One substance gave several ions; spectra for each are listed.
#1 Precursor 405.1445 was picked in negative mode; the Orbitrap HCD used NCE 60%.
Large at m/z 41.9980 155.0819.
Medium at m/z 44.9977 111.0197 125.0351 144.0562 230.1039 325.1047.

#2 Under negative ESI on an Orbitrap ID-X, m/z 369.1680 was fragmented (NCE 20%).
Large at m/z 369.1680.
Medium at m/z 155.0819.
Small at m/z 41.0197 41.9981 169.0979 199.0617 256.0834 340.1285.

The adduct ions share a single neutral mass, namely 370.1751 from 405.1445 as [M+Cl]-; 370.1753 from 369.1680 as [M-H]-.
FORMULA: C18H22N6O3
FRAGMENTS: from the [M+Cl]- precursor, 325.1047 C15H13N6O3-, 230.1039 C11H12N5O-, 144.0562 C8H6N3-, 111.0197 C4H3N2O2-, 41.9980 CNO-
SMILES: CCC1(CC)NC(=O)N(CC(=O)NCc2ccnc(-n3ccnc3)c2)C1=O
NAME: 2-(4,4-diethyl-2,5-dioxoimidazolidin-1-yl)-N-{[2-(1H-imidazol-1-yl)pyridin-4-yl]methyl}acetamide
